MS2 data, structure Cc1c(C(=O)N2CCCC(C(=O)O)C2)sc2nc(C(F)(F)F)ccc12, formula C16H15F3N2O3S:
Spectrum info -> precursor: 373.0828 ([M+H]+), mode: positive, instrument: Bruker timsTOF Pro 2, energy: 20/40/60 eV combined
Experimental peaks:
244.004 100
373.084 21
172.038 18
216.010 14
355.073 13
246.001 6
196.003 6
152.031 5
Collision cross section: 181.3
